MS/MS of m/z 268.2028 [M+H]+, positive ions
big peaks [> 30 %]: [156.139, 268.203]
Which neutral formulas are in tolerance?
C7H25N9S (+0.6 ppm), C11H26FN3O3 (-1.1 ppm), C14H25N3O2 (+3.2 ppm), C9H26ClN7 (+6.4 ppm), C7H22FN9O (+8.9 ppm)
Formula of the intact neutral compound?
C14H25N3O2
Groups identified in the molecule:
alcohol; secondary amine; tertiary amine; piperidine
Q: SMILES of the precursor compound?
Cc1cc(CNCC2CCN(CC(C)O)CC2)on1
Which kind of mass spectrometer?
Bruker timsTOF Pro 2
Which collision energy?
20 eV
CCS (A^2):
157.8
